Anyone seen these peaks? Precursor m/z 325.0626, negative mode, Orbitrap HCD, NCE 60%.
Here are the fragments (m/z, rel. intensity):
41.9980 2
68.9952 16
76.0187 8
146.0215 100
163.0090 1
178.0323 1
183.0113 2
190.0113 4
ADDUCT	[M-H]-
FORMULA	C15H13F3N2OS
SMILES	c1sccc1C1(CNC(=O)c2ccc(C(F)(F)F)nc2)CC1
